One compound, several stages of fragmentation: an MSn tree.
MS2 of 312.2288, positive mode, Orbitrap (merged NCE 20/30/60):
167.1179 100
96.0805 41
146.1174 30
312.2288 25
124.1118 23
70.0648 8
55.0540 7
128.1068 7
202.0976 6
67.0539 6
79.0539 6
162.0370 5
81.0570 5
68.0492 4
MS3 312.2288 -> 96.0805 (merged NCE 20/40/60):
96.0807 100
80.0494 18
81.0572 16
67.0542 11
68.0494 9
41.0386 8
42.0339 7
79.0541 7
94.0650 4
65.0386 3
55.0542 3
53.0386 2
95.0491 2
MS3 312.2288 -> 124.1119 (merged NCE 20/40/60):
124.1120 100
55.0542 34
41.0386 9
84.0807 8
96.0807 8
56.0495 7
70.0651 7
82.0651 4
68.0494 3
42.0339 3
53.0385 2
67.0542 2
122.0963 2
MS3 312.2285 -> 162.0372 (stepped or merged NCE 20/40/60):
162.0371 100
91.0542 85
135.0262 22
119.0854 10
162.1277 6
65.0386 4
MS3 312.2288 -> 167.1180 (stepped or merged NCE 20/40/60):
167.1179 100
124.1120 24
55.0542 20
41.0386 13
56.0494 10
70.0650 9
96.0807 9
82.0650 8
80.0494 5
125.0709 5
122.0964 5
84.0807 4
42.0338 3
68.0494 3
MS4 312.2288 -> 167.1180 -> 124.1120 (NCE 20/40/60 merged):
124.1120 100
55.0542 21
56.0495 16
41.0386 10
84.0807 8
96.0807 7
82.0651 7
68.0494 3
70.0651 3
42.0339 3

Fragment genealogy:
C16H30N3O3+ -(C10H20N2O3)-> C6H10N+
C16H30N3O3+ -(C8H16N2O3)-> C8H14N+
C16H30N3O3+ -(C7H15NO2)-> C9H15N2O+ -(CHNO)-> C8H14N+
What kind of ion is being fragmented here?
[M+H]+
What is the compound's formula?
C16H29N3O3
Structural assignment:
COCC1(O)CCN(C(=O)NC2CCN(C3CC3)CC2)CC1
